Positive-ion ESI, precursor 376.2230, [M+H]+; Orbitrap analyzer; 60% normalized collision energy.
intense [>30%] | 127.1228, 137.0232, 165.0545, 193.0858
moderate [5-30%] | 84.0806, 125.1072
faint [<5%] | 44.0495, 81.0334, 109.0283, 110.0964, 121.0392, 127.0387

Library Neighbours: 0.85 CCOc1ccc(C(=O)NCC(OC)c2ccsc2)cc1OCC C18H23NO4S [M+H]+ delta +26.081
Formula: C20H29N3O4
Rdbe: 8
Smiles: CCOc1ccc(C(=O)NCC(=O)N2CCN3CCCC3C2)cc1OCC
